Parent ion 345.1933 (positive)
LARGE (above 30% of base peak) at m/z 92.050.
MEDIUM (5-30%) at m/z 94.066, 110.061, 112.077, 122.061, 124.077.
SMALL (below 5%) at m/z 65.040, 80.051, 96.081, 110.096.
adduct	[M+H]+
formula	C18H24N4O3
smiles	COc1ccncc1CN1CCCC(O)(Cc2nc(C3CC3)no2)C1
instrument	Bruker timsTOF Pro 2
collision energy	60 eV
ccs	180.4
